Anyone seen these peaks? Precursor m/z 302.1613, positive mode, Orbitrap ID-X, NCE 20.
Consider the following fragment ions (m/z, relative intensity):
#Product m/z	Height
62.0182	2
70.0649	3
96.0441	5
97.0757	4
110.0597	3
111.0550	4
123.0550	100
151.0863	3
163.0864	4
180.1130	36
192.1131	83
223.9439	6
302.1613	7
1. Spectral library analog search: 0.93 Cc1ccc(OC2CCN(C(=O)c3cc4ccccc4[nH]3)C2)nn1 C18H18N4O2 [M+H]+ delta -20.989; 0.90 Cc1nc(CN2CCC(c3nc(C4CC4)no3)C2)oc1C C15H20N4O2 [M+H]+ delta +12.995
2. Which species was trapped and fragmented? [M+H]+
3. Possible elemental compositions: C15H19N5O2 (+0.5 ppm), C11H24FNO7 (+1.1 ppm), C15H27NOS2 (+2.0 ppm), C10H22F3N5S (-2.6 ppm); 12 CHNOPSFCl formulas within 5 ppm
4. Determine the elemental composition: C15H19N5O2
5. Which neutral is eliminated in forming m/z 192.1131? C5H6N2O
6. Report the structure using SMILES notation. Cc1ccc(OC2CCN(C(=O)c3c(C)n[nH]c3C)C2)nn1
